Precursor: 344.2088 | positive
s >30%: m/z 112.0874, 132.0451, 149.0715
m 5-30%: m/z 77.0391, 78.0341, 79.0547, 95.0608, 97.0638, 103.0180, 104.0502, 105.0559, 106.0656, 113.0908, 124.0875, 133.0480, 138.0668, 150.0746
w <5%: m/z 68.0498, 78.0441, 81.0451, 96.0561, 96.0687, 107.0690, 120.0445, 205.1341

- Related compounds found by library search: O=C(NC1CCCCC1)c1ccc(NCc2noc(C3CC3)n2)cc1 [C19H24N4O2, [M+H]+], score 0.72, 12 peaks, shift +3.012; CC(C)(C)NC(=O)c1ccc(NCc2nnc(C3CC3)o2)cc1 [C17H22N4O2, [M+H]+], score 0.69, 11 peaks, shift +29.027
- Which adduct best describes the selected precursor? [M+H]+
- Which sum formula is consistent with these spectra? C18H25N5O2
- Which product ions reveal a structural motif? 77.0391 = phenyl
- Inferred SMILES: Cc1cc(NC(=O)CNc2ccc(C(=O)NC(C)(C)C)cc2)n(C)n1
- Best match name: N-tert-butyl-4-({[(1,3-dimethyl-1H-pyrazol-5-yl)carbamoyl]methyl}amino)benzamide
- MS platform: Bruker timsTOF Pro 2
- Collision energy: 60 eV
- CCS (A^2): 184.0
